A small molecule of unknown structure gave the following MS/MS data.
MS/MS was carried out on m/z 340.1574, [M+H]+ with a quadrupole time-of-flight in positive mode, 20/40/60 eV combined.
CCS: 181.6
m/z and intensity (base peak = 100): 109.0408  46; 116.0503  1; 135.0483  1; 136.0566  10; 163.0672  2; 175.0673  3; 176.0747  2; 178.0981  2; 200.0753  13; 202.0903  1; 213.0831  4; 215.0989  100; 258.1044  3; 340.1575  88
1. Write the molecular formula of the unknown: C18H18FN5O
2. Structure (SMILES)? Cn1cc(C(=O)N2CCCC2c2nc(-c3ccccc3F)c[nH]2)cn1
